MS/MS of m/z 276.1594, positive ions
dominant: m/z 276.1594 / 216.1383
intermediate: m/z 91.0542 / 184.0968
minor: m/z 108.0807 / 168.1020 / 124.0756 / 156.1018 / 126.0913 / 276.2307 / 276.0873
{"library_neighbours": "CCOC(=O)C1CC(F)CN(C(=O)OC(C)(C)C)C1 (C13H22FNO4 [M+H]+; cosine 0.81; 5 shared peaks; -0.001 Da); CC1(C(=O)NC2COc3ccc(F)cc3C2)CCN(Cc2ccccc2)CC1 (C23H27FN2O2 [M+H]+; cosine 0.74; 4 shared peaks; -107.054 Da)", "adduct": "[M+H]+", "neutral_mass": "275.1521", "formula": "C16H21NO3", "smiles": "COC(=O)C12CCCN1CC(OCc1ccccc1)C2", "instrument": "Orbitrap ID-X", "collision_energy": "NCE 20"}
